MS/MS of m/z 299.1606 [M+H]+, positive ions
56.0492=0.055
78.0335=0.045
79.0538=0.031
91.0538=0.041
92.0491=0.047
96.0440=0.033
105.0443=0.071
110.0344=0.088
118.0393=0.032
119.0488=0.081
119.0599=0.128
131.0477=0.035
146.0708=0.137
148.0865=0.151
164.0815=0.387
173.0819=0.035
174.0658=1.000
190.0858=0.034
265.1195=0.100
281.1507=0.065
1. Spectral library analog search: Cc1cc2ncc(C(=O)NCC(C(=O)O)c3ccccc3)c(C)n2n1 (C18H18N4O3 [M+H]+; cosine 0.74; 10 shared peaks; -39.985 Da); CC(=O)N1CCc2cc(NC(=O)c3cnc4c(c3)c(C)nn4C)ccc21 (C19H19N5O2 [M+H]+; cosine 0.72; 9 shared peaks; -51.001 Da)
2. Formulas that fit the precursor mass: C15H18N6O (-3.0 ppm), C7H20ClFN10 (-3.9 ppm), C8H23N6O4P (+5.0 ppm); 16 CHNOPSFCl formulas within 5 ppm
3. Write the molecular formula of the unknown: C15H18N6O
4. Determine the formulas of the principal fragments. 281.1507 C15H17N6+, 265.1195 C14H13N6+, 174.0658 C9H8N3O+, 148.0865 C8H10N3+, 146.0708 C8H8N3+, 110.0344 C4H4N3O+, 105.0443 C6H5N2+, 92.0491 C6H6N+
5. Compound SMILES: Cc1nn(C)c2ncc(C(=O)Nc3cc(C(C)C)[nH]n3)cc12
6. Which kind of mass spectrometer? Orbitrap ID-X
7. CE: 60% (normalized)
